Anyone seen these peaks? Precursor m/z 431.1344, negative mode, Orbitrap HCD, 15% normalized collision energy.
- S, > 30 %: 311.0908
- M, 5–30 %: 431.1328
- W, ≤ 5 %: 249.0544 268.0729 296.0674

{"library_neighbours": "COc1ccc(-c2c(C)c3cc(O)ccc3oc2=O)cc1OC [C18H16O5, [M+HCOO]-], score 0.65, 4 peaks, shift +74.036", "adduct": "[M-H]-", "neutral_mass": "432.1420", "formula": "C22H24O9", "np_class": "Polyketides > Polycyclic aromatic polyketides", "groups": "ketone; phenol; alcohol; methoxy; benzene ring", "name": "Homonataloin B", "smiles": "COc1c(O)ccc2c1C(=O)c1c(O)cc(C)cc1C2C1OC(CO)C(O)C(O)C1O", "main_family": "Asphodelaceae"}
